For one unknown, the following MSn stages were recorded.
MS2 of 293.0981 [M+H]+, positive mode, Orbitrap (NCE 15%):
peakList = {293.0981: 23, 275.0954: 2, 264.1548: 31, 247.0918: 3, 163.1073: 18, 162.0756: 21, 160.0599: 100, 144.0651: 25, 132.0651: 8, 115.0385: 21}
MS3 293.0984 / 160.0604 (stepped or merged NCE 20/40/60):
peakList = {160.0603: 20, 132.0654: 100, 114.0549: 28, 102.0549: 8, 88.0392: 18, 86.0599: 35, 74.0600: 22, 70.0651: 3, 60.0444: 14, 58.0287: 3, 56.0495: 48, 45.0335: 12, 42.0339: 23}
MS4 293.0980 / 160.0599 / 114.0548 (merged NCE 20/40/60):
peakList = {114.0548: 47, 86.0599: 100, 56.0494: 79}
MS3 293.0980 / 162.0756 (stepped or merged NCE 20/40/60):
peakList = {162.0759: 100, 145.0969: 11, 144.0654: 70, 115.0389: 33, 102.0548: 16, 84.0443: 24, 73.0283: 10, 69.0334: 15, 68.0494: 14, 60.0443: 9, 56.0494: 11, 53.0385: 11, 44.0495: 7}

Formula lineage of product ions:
C10H17N2O8+, minus C4H7NO4 gives C6H10NO4+, minus CH2O2 gives C5H8NO2+
C10H17N2O8+, minus C4H5NO4 gives C6H12NO4+
formula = C10H16N2O8
np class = Amino acids and Peptides / Small peptides / Aminoacids
smiles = O=C(O)CN(CCN(CC(=O)O)CC(=O)O)CC(=O)O
name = EDTA
